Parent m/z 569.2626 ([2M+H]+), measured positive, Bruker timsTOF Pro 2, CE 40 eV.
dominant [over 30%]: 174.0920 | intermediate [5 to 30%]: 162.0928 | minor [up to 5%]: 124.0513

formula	C15H16N4O2
fragments	174.0920 C11H12NO+, 162.0928 C10H12NO+
smiles	O=C(NCc1ccc(N2CCCC2=O)cc1)c1cc[nH]n1
